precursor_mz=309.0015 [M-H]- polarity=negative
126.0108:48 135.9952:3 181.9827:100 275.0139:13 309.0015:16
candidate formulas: C8H6F3N4O4P (+2.9 ppm), C14H12Cl2N2S (-3.4 ppm), C8H14F3O3PS2 (+4.4 ppm), C9H9ClF2N4O2S (-4.9 ppm); 48 CHNOPSFCl formulas within 5 ppm
formula: C14H12Cl2N2S
groups: aniline nitrogen; benzene ring; aryl chloride
smiles: S=C(NCc1cccc(Cl)c1)Nc1ccc(Cl)cc1
instrument: Orbitrap ID-X
collision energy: NCE 20%
